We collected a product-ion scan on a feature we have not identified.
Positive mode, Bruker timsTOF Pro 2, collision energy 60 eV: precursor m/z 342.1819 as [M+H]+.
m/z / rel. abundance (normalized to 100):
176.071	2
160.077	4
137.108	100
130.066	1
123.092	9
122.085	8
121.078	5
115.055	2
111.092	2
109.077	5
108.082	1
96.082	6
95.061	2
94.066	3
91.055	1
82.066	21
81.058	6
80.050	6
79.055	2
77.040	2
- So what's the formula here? C19H23N3O3
- Annotation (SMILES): Cc1nn(C)c(C)c1C(C)C(=O)N1CCc2cccc(C(=O)O)c2C1
